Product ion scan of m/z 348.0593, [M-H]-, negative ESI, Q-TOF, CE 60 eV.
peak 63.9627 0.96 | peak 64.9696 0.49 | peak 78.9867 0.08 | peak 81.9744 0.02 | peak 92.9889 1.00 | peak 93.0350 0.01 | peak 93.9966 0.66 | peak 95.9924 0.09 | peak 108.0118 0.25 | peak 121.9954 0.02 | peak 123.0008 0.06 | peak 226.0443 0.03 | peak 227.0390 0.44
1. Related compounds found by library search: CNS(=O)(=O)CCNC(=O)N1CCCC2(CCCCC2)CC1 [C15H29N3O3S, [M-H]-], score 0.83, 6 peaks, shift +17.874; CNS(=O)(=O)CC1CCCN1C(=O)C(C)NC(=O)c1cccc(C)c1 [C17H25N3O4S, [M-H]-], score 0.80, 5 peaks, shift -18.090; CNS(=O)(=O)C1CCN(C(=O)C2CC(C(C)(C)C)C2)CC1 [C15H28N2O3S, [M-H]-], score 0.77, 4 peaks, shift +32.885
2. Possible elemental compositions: C14H15N5O2S2 (-0.4 ppm), C21H13ClFNO (-1.1 ppm), C14H7N9O3 (-1.7 ppm), C9H15F3N3O6P (+4.4 ppm), C8H17F2N5O4S2 (-7.0 ppm); 105 CHNOPSFCl formulas within 10 ppm
3. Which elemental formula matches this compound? C14H15N5O2S2
4. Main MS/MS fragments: 227.0390 C11H7N4S-; 226.0443 C12H8N3S-; 108.0118 C2H6NO2S-; 93.9966 CH4NO2S-; 92.9889 CH3NO2S-; 78.9867 CH3O2S-; 64.9696 HO2S-; 63.9627 O2S-
5. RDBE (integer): 10
6. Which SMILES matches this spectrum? CNS(=O)(=O)CCNc1nc(-c2ccccn2)nc2sccc12
